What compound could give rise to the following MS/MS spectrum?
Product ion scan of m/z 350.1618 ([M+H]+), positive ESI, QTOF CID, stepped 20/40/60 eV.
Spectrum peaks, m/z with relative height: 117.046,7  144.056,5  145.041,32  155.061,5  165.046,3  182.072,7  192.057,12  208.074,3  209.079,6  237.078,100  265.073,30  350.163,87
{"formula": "C19H19N5O2", "smiles": "O=C(Nc1ccc(C(=O)N2CCCCC2)nc1)c1cccc2cn[nH]c12"}
